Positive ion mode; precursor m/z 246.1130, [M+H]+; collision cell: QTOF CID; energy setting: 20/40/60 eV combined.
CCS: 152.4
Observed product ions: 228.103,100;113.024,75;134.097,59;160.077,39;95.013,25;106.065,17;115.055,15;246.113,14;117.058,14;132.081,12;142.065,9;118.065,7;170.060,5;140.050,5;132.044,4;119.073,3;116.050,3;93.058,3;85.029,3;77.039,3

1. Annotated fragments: 228.103 C14H14NO2+, 160.077 C10H10NO+, 134.097 C9H12N+, 113.024 C5H5O3+, 95.013 C5H3O2+
2. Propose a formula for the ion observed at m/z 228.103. C14H14NO2+
3. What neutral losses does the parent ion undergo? H2O (water) to 228.103
4. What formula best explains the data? C14H15NO3
5. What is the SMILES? CC1CN(C(=O)C2(C(=O)O)CC2)c2ccccc21
